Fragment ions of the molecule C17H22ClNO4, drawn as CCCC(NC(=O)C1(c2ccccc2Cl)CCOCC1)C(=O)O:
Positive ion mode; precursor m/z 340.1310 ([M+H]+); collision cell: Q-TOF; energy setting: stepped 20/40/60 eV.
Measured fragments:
125.0157   58 C7H6Cl+
130.0780   10 C10H10+
139.0314   13 C8H8Cl+
142.0783   13 C11H10+
151.0315   21 C9H8Cl+
165.0474   10 C10H10Cl+
177.0474   13 C11H10Cl+
195.0577   100 C11H12ClO+
CCS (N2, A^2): 170.4
